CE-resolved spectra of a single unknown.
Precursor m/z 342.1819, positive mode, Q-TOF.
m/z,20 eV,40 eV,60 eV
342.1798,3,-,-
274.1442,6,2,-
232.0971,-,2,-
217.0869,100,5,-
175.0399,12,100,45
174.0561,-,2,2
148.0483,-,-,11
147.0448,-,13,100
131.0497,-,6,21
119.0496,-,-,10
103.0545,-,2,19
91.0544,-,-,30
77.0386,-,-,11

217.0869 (C13H13O3+) dominates at low energy and 147.0448 (C9H7O2+) at high energy.
{"adduct": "[M+H]+", "fragments": "217.0869 C13H13O3+, 175.0399 C10H7O3+, 147.0448 C9H7O2+, 131.0497 C9H7O+, 119.0496 C8H7O+, 103.0545 C8H7+, 91.0544 C7H7+, 77.0386 C6H5+", "formula": "C19H23N3O3", "smiles": "c1cc(OCCC)cc2c1C=C(C(=O)NC(C)Cn1cccn1)CO2"}
